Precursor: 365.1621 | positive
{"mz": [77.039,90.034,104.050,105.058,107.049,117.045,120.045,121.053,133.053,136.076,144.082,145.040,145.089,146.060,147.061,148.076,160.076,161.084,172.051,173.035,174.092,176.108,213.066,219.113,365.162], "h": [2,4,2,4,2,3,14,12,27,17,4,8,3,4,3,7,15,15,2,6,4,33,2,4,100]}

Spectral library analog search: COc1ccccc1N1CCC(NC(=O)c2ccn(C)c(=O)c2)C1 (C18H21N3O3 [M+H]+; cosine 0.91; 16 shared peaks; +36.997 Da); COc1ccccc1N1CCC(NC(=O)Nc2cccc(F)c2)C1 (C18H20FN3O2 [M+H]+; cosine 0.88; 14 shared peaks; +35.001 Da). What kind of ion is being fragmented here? [M+H]+. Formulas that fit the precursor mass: C19H25ClN2O3 (-1.5 ppm), C20H20N4O3 (+3.5 ppm), C13H28F3N2O2PS (-3.6 ppm), C15H21ClN8O (+5.9 ppm), C14H25ClN4O5 (+9.5 ppm); 76 CHNOPSFCl formulas within 10 ppm. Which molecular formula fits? C20H20N4O3. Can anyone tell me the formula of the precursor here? C20H21N4O3+. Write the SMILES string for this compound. C1CN(c2ccccc2OC)CC1NC(=O)c1n[nH]c(=O)c2ccccc12. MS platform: Bruker timsTOF Pro 2. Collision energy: 20/40/60 eV combined. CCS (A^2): 187.2.
